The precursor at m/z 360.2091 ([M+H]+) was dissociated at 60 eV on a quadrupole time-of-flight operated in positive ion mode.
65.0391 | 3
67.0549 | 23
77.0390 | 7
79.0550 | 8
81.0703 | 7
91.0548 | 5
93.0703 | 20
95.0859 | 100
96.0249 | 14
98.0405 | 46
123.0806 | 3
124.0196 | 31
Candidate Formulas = C13H26FN9S (+0.6 ppm), C20H26FN3O2 (+2.6 ppm), C15H24F3N7 (-7.5 ppm), C17H27F6N (-8.2 ppm); 41 CHNOPSFCl formulas within 10 ppm
Formula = C20H26FN3O2
Precursor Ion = C20H27FN3O2+
Fragments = 124.0196 C6H3FNO+; 98.0405 C5H5FN+; 95.0859 C7H11+; 93.0703 C7H9+; 67.0549 C5H7+
Smiles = c1(C(=O)N2CCC(NC(=O)C34CCCCC3C4)CC2C)ccncc1F
